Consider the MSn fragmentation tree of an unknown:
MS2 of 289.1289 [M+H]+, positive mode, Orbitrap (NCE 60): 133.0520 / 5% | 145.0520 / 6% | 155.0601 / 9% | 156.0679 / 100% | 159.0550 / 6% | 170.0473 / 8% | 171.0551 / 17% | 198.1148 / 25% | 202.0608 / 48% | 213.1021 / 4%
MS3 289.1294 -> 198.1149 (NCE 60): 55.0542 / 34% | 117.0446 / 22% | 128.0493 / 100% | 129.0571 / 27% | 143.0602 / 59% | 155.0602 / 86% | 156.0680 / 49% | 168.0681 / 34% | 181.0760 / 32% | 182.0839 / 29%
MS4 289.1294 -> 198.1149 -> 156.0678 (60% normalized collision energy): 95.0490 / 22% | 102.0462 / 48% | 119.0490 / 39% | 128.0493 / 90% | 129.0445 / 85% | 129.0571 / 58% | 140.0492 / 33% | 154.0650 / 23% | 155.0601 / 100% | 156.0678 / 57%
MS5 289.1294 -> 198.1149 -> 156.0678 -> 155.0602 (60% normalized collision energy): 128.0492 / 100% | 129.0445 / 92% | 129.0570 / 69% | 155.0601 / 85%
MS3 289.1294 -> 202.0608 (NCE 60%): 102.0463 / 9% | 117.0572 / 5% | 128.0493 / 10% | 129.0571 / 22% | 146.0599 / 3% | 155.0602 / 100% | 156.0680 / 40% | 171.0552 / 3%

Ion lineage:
C14H17N4O3+ -(CH3N2O3)-> C13H14N2+ -(C3H6)-> C10H8N2+ -(H)-> C10H7N2+
C14H17N4O3+ -(C4H9NO)-> C10H8N3O2+
Q: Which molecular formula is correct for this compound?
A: C14H16N4O3
Q: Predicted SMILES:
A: CC(C)(CNc1ccnc2c([N+](=O)[O-])cccc12)C(N)=O
